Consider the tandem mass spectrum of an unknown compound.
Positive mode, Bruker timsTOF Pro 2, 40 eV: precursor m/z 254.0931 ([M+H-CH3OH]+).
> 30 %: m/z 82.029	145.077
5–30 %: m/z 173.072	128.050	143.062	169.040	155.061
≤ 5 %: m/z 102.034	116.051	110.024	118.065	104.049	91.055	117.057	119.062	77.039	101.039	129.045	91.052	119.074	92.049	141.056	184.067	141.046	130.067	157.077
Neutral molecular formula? C15H15N3O3. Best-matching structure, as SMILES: COCCN(C(=O)c1cc(C)no1)c1ccc(C#N)cc1. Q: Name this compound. N-(4-cyanophenyl)-N-(2-methoxyethyl)-3-methyl-1,2-oxazole-5-carboxamide.
